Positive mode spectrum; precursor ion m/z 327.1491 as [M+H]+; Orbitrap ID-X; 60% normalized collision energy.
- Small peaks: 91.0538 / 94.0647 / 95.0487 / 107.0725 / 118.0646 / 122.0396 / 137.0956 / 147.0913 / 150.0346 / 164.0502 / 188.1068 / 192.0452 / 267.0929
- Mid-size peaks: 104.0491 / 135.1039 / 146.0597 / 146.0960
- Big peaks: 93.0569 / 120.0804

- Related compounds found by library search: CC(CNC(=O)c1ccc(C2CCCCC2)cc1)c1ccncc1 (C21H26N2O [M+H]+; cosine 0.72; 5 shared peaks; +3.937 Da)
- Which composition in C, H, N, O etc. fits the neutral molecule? C19H19FN2O2
- Formula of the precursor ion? C19H20FN2O2+
- Annotate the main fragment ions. 120.0804 C8H10N+, 104.0491 C7H6N+, 93.0569 C6H7N+
- Inferred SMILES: CC(C)c1ccc(NC2CC(=O)N(c3ccc(F)cc3)C2=O)cc1
